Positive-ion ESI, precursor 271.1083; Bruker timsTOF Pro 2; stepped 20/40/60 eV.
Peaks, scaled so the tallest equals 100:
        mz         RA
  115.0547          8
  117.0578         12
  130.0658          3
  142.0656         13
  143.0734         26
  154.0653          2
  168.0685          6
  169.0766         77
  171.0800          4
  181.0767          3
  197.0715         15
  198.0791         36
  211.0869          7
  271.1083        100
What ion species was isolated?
[M+H]+
Monoisotopic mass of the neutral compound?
270.1004
Fragment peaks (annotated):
211.0869 C13H11N2O+; 198.0791 C12H10N2O+; 197.0715 C12H9N2O+; 169.0766 C11H9N2+; 115.0547 C9H7+
What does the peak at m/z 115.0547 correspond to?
C9H7+
Formula:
C15H14N2O3
Rings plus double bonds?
10
Best-matching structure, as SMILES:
O(C)C(=O)COc1ccc(C=Cc2ccncn2)cc1
So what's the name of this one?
methyl 2-{4-[2-(pyrimidin-4-yl)ethenyl]phenoxy}acetate
